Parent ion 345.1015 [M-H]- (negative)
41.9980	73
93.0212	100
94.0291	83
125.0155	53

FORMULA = C18H19ClN2O3
FRAGMENTS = 41.9980 CNO-
SMILES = O=C(NCCc1ccc(Cl)cc1)c1ccnc(OC2CCOC2)c1
NAME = N-[2-(4-chlorophenyl)ethyl]-2-(oxolan-3-yloxy)pyridine-4-carboxamide
INSTRUMENT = Orbitrap ID-X
COLLISION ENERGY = NCE 60
